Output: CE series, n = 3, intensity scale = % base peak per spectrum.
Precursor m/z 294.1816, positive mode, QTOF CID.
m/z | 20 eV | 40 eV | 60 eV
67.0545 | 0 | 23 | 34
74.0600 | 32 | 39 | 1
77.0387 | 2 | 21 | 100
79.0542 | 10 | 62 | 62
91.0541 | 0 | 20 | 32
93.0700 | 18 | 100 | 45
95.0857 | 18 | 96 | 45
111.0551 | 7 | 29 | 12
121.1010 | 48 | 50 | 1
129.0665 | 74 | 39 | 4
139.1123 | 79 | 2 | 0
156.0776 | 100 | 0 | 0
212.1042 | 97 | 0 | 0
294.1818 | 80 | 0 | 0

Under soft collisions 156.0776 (C6H10N3O2+) leads; under hard collisions 77.0387 (C6H5+) leads.
ADDUCT: [M+H]+
FRAGMENTS: 212.1042 C9H14N3O3+, 156.0776 C6H10N3O2+, 139.1123 C9H15O+, 129.0665 C5H9N2O2+, 121.1010 C9H13+, 111.0551 C5H7N2O+, 95.0857 C7H11+, 93.0700 C7H9+
FORMULA: C15H23N3O3
NAME: 3-(3,5-dimethyl-1,2-oxazol-4-yl)-1-{6-oxaspiro[4.5]decan-9-yl}urea
SMILES: Cc1noc(C)c1NC(=O)NC1CCOC2(CCCC2)C1
